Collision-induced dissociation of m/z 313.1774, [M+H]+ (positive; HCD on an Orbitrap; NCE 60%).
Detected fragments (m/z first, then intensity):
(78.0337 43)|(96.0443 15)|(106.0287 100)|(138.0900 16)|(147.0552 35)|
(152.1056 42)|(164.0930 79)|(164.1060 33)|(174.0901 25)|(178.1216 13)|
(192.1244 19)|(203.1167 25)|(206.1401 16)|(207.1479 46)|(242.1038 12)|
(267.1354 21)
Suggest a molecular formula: C16H20N6O
What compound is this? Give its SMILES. CN(C)c1nc(N2CCCC2)ncc1NC(=O)c1cccnc1
